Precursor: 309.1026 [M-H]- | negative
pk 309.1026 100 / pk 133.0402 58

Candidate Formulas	C13H18N4O3S (-0.3 ppm), C7H17F3N4O6 (-0.5 ppm), C10H16F2N4O5 (+3.2 ppm); 21 CHNOPSFCl formulas within 5 ppm
Formula	C13H18N4O3S
Fragments	133.0402 C7H5N2O-
Rdbe	7
Smiles	O=S(=O)(NCCn1cc(-c2ccoc2)cn1)N1CCCC1
Instrument	Orbitrap ID-X
Collision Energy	NCE 20%
